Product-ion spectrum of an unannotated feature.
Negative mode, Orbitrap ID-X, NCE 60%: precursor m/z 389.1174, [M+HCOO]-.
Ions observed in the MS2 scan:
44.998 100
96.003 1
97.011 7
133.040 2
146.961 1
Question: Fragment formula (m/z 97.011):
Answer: C5H5S-
Question: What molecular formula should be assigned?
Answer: C18H20N2O3S
Question: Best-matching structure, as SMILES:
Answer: COc1ccc(N2CC(CNC(=O)Cc3cccs3)CC2=O)cc1
